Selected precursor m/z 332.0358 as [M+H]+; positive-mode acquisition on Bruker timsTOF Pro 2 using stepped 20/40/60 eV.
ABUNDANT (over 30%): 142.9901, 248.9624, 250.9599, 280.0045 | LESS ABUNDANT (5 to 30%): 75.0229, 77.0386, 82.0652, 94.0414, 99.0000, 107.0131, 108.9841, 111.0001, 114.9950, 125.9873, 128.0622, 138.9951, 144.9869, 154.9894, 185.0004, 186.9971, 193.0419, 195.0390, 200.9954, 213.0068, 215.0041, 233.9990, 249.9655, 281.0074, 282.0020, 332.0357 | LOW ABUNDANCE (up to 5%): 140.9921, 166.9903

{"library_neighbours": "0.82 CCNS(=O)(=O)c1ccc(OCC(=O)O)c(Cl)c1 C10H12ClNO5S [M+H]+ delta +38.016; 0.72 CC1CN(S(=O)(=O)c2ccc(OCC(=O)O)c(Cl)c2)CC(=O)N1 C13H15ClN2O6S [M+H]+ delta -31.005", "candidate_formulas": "C13H14ClNO5S (+1.2 ppm), C11H11Cl2F4N3 (+5.8 ppm), C9H14ClNO10 (-6.3 ppm), C11H8ClF6N3 (-7.8 ppm); 95 CHNOPSFCl formulas within 10 ppm", "formula": "C13H14ClNO5S", "smiles": "OC(=O)COc1ccc(S(=O)(=O)N(C)CC#CC)cc1Cl"}
